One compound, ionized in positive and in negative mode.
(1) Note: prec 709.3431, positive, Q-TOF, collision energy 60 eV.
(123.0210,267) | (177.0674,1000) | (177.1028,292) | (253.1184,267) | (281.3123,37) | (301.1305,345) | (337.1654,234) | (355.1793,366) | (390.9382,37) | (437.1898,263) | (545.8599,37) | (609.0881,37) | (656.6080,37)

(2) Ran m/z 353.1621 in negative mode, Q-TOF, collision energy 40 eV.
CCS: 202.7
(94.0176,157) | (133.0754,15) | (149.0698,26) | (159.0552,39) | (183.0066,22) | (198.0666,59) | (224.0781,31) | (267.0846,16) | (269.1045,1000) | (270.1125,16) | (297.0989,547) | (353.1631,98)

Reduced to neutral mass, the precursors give 354.1679 from 709.3431 as [2M+H]+; 354.1694 from 353.1621 as [M-H]-.
1. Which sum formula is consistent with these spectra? C19H22N4O3
2. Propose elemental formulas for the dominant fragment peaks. from the [M-H]- precursor, 297.0989 C15H13N4O3-; 269.1045 C14H13N4O2-; 198.0666 C11H8N3O-; 159.0552 C9H7N2O-; 94.0176 C4H2N2O-
3. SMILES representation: O1CCN(c2cccc(NC(=O)c3cnc(OCC4CC4)cn3)c2)CC1
